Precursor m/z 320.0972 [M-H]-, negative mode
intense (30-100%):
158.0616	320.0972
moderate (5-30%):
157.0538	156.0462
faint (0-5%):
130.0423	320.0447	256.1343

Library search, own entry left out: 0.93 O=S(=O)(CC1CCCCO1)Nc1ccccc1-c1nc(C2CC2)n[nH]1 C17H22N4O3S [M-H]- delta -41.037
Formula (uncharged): C16H19NO4S
Which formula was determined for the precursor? C16H18NO4S-
Note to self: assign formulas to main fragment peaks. 158.0616 C10H8NO-, 156.0462 C10H6NO-
Give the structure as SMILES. O=S(=O)(CC1CCCCO1)Nc1cccc2cccc(O)c12
Compound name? N-(8-hydroxynaphthalen-1-yl)-1-(oxan-2-yl)methanesulfonamide
Which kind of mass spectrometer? Bruker timsTOF Pro 2
Energy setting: stepped 20/40/60 eV
CCS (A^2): 170.4
